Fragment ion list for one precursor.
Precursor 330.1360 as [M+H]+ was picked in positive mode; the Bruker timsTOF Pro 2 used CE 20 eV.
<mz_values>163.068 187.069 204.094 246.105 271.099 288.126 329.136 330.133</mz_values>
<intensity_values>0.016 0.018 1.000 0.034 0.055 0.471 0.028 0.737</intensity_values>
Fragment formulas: 288.126 C14H15FN5O+, 271.099 C14H12FN4O+, 246.105 C13H13FN3O+, 204.094 C11H11FN3+
Annotation, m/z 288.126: C14H15FN5O+
What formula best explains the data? C16H16FN5O2
Suggested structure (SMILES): CC(=O)NC1(c2nc(C)no2)CCN(c2ccc(F)cc2C#N)C1
